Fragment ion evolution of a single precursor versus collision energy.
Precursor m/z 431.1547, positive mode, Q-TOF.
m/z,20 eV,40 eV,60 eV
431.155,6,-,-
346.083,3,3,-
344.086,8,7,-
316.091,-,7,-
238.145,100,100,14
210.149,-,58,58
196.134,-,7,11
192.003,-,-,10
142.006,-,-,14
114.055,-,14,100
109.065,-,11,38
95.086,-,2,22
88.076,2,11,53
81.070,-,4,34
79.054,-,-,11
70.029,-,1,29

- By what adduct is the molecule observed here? [M+H]+
- What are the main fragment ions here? 210.149 C12H20NO2+; 196.134 C11H18NO2+; 192.003 C7H5ClF2NO+; 142.006 C6H5ClNO+; 114.055 C5H8NO2+; 109.065 C7H9O+; 95.086 C7H11+; 88.076 C4H10NO+
- What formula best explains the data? C20H25ClF2N2O4
- Deduced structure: O=C(CC1(CC(=O)N2CCOCC2)CCCC1)Nc1ccc(OC(F)F)c(Cl)c1
